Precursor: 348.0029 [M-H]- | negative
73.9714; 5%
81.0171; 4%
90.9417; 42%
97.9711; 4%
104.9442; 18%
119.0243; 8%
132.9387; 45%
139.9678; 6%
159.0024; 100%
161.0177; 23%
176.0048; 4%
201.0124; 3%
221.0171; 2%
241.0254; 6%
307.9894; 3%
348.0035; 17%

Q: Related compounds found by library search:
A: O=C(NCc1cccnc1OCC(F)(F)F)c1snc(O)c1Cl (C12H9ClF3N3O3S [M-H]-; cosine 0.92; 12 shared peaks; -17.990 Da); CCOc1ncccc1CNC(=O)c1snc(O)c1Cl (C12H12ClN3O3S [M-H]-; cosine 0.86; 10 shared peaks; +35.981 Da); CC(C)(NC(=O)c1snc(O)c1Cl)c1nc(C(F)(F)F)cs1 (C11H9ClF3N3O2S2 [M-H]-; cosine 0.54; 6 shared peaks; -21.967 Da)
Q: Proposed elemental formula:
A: C12H10ClF2N3O3S
Q: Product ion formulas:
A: 307.9894 C12H7ClN3O3S-; 132.9387 C3ClNOS-; 119.0243 C6H3N2O-; 104.9442 C2ClNS-; 97.9711 C3NOS-
Q: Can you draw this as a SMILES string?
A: O=C(NCc1cccnc1OCC(F)F)c1snc(O)c1Cl
Q: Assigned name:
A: 4-chloro-N-{[2-(2,2-difluoroethoxy)pyridin-3-yl]methyl}-3-hydroxy-1,2-thiazole-5-carboxamide
Q: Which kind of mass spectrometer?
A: Bruker timsTOF Pro 2
Q: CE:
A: 40 eV
Q: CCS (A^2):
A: 180.5
